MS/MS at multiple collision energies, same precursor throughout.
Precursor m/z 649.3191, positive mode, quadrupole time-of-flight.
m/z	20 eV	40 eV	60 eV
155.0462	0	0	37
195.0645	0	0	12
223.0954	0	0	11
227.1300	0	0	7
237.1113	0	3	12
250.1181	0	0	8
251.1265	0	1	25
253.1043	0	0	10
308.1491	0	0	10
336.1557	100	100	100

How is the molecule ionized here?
[2M+Na]+
Assigned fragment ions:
253.1043 C12H14N4NaO+, 251.1265 C13H16N4Na+, 237.1113 C12H14N4Na+, 223.0954 C11H12N4Na+, 195.0645 C9H8N4Na+
Determine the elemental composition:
C15H19N7O
Translate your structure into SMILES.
OC1(Cn2ccnn2)CCCN(Cc2cn3cccnc3n2)C1
